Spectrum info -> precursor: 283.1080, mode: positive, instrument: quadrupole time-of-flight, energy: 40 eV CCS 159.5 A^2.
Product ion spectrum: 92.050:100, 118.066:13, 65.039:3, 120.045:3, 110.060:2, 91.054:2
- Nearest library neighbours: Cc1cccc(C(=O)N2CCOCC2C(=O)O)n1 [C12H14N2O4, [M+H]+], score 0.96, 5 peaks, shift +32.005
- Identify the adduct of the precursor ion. [M+H]+
- Monoisotopic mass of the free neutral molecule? 282.1004
- Give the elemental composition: C16H14N2O3
- Assigned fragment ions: 118.066 C8H8N+, 92.050 C6H6N+
- Substructures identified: carboxylic acid; amide; benzene ring; pyridine
- Predicted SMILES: Cc1cccc(C(=O)N2CC(C(=O)O)c3ccccc32)n1
